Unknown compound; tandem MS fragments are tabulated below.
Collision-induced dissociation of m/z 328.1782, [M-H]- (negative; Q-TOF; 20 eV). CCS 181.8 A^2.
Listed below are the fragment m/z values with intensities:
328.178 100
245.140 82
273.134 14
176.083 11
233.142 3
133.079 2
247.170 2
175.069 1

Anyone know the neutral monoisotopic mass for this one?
329.1852
What's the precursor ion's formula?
C17H22N5O2-
Product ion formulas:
273.134 C14H17N4O2-; 245.140 C13H17N4O-; 233.142 C12H17N4O-; 176.083 C9H10N3O-
How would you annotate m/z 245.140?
C13H17N4O-
The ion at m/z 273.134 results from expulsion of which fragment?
C3H5N
Which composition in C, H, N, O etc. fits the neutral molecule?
C17H23N5O2
Degree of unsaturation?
9
Does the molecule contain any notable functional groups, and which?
amide; tertiary amine; pyrazole; alkyne
Proposed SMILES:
C#CCNC(=O)CN1CCCN(C(=O)c2n[nH]c3c2CCC3)CC1
